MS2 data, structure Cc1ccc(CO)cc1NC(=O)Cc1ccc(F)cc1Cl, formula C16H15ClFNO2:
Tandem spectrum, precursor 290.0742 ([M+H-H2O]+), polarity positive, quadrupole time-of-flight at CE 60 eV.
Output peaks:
77.040 275
91.056 240
93.071 98
107.030 263 C7H4F+
120.082 122
143.007 999 C7H5ClF+
Ion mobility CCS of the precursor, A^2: 169.6
